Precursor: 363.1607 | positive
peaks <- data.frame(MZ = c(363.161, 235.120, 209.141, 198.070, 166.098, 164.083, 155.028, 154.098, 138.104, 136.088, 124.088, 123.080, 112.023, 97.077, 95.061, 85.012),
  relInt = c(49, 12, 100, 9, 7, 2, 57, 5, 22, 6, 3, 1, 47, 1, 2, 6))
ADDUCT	[M+H]+
NEUTRAL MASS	362.1525
CANDIDATE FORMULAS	C15H26F4O3S (-1.3 ppm), C16H22N6O2S (+2.6 ppm), C13H26N6O2S2 (-6.7 ppm), C18H31ClOS2 (+8.1 ppm); 82 CHNOPSFCl formulas within 10 ppm
FORMULA	C16H22N6O2S
FRAGMENTS	235.120 C11H15N4O2+; 209.141 C10H17N4O+; 155.028 C6H7N2OS+; 138.104 C7H12N3+; 112.023 C5H6NS+
GROUPS	urea, morpholine, thiazole, pyrimidine
SMILES	c1(CCNC(=O)N2CCOC(c3ccnc(N(C)C)n3)C2)cscn1
INSTRUMENT	Bruker timsTOF Pro 2
COLLISION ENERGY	20/40/60 eV combined
